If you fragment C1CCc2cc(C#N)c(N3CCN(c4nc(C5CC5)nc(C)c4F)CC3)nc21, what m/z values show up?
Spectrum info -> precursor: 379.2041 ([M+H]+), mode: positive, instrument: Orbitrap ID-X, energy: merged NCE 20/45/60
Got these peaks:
379.2037(100) C21H24FN6+, 194.1087(82) C10H13FN3+, 212.1182(57) C13H14N3+, 186.1026(33) C11H12N3+, 167.0980(20), 161.0711(8), 213.1136(7) C12H13N4+, 174.1028(6) C10H12N3+, 166.0902(6) C9H11FN2+, 184.0871(5) C11H10N3+, 151.0667(5) C8H8FN2+, 153.0822(4) C8H10FN2+, 165.0697(4), 127.0666(4), 185.1075(3) C12H13N2+, 100.0557(2)
